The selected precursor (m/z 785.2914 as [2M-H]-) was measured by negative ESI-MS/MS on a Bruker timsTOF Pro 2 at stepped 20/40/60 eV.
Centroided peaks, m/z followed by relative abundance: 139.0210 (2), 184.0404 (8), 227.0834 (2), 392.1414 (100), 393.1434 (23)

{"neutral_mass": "393.1489", "formula": "C22H20FN3O3", "groups": "amide, benzene ring, pyridine, piperazine, aryl fluoride", "smiles": "Cc1c(C(=O)N2CCN(C(=O)c3ccc(F)cc3)CC2)c(O)nc2ccccc12"}
